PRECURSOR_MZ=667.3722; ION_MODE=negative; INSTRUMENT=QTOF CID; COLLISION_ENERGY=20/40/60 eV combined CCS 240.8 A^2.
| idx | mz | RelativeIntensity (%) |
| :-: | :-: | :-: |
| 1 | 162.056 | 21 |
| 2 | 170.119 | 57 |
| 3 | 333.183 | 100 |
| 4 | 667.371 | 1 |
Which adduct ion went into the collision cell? [2M-H]-
From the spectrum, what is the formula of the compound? C18H26N2O4
Identify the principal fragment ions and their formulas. 333.183 C18H25N2O4-; 170.119 C9H16NO2-; 162.056 C9H8NO2-
So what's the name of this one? 2-cycloheptyl-2-[2-(4,6-dimethyl-2-oxo-1,2-dihydropyridin-3-yl)acetamido]acetic acid
Can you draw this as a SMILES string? Cc1cc(C)c(CC(=O)NC(C(=O)O)C2CCCCCC2)c(=O)[nH]1
